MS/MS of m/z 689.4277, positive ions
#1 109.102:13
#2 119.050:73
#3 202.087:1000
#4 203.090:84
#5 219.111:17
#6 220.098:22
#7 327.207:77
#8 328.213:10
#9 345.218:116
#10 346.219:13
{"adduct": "[2M+H]+", "formula": "C20H28N2O3", "fragments": "345.218 C20H29N2O3+, 327.207 C20H27N2O2+, 202.087 C12H12NO2+", "rdbe": "8", "groups": "amide, lactam, alcohol, benzene ring", "smiles": "O=C(NCC1CCCC(CO)C1)c1cccc(CN2CCCC2=O)c1", "instrument": "Bruker timsTOF Pro 2", "collision_energy": "60 eV", "ccs": "248.5"}
